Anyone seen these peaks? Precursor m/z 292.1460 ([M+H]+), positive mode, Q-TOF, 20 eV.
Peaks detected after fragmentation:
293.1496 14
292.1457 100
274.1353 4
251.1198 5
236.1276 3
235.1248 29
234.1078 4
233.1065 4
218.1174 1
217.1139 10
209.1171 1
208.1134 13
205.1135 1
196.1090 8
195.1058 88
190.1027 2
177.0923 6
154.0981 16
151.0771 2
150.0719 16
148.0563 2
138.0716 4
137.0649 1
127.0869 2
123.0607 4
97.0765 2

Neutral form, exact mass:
291.1383
Give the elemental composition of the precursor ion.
C15H19FN3O2+
Which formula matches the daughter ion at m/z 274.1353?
C15H17FN3O+
Which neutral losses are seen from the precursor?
H2O (water) to 274.1353
What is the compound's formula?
C15H18FN3O2
Detected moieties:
tertiary amine; benzene ring; morpholine; aryl fluoride
Proposed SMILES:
Cc1nonc1CN1CC(C)OC(c2ccc(F)cc2)C1
Name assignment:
2-(4-fluorophenyl)-6-methyl-4-[(4-methyl-1,2,5-oxadiazol-3-yl)methyl]morpholine
